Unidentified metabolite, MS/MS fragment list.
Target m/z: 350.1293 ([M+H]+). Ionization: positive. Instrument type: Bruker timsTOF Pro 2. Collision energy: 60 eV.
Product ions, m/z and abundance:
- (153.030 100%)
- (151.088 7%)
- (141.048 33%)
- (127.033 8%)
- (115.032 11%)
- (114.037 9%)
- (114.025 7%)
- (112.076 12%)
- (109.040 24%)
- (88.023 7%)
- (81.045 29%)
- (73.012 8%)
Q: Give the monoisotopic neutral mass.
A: 349.1209
Q: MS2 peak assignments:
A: 153.030 C6H5N2O3+, 141.048 C6H9N2S+, 112.076 C6H10NO+, 109.040 C5H5N2O+, 81.045 C4H5N2+
Q: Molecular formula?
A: C15H19N5O3S
Q: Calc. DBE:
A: 9
Q: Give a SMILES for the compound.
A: Cc1csc(N2CCN(C(=O)c3cc(C(=O)O)nn3C)CC2C)n1
